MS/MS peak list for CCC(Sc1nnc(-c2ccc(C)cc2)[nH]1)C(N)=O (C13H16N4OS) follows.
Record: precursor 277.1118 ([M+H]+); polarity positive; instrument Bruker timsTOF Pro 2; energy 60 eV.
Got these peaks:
MZ=73.9934, y=4
MZ=91.0545, y=24, label=C7H7+
MZ=116.0496, y=5
MZ=117.0570, y=6
MZ=118.0655, y=100
MZ=133.0757, y=5
MZ=191.0513, y=6
MZ=192.0586, y=6, label=C9H10N3S+
Collision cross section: 163.8
